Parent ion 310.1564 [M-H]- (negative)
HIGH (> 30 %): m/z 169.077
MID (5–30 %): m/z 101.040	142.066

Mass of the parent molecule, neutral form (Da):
311.1634
Formula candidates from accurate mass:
C18H21N3O2 (+1.0 ppm), C10H25N5O4S (+3.1 ppm), C12H26ClN3O4 (+8.0 ppm), C14H17N9 (+9.6 ppm); 26 CHNOPSFCl formulas within 10 ppm
What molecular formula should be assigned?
C18H21N3O2
In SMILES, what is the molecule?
O=C(Nc1ccnc(-c2ccccc2)c1)N1CCCC1CCO
Instrument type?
Bruker timsTOF Pro 2
Which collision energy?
60 eV
CCS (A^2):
181.0
